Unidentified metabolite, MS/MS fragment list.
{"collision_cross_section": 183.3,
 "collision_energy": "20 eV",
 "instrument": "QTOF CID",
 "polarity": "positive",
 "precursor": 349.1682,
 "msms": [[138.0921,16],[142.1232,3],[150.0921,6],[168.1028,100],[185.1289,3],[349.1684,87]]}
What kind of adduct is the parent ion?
[M+H]+
Monoisotopic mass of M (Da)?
348.1605
Fragment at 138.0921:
C8H12NO+
Elemental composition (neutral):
C19H25ClN2O2
Double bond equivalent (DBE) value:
8
SMILES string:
O=C(NCC1(c2cccc(Cl)c2)CC1)N1CCC2(CCOCC2)C1
